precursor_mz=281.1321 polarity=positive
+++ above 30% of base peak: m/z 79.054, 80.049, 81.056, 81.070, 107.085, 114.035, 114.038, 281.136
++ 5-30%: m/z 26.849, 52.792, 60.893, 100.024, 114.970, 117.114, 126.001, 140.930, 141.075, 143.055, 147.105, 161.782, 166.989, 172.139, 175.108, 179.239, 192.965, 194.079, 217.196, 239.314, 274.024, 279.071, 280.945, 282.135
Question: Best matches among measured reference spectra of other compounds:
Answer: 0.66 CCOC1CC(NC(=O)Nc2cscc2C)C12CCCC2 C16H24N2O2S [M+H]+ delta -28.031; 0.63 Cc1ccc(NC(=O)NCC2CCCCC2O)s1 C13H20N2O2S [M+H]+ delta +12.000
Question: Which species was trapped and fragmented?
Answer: [M+H]+
Question: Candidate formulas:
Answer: C14H20N2O2S (+1.0 ppm), C12H22FO4P (+3.0 ppm), C12H25O3PS (-4.9 ppm), C19H17FO (-5.4 ppm), C7H17FN8OS (+6.5 ppm); 25 CHNOPSFCl formulas within 10 ppm
Question: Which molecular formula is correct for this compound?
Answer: C14H20N2O2S
Question: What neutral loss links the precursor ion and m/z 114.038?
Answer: C9H13NO2
Question: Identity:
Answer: 1-[3-(hydroxymethyl)bicyclo[2.2.1]heptan-2-yl]-3-(5-methylthiophen-2-yl)urea
Question: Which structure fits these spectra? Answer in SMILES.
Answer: s1c(C)ccc1NC(=O)NC1C2CCC(C2)C1CO
Question: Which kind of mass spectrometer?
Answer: Bruker timsTOF Pro 2
Question: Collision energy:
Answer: 20/40/60 eV combined
Question: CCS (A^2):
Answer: 247.3
